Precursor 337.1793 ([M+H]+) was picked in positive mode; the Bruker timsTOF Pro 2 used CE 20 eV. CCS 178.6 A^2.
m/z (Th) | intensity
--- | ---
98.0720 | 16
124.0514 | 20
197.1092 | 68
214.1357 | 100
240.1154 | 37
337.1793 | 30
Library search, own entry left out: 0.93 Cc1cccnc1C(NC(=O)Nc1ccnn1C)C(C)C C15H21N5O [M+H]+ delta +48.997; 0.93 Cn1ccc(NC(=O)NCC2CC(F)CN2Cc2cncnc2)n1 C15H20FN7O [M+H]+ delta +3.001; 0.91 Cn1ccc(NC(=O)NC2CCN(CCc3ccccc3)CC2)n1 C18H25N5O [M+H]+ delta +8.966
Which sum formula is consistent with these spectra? C15H21FN6O2
Deduced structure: Cc1cc(CN2CC(F)CC2CNC(=O)Nc2ccn(C)n2)on1
